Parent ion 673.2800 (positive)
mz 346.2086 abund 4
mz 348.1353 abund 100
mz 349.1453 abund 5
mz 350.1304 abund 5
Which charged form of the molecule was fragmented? [2M+Na]+. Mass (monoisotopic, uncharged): 325.1460. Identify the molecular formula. C15H23N3O3S. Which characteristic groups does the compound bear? amide, urea, morpholine, thiophene. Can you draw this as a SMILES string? CCNC(=O)c1cc(NC(=O)N2CCOCC2CC)c(C)s1. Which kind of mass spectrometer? Bruker timsTOF Pro 2. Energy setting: 40 eV. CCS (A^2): 254.9.
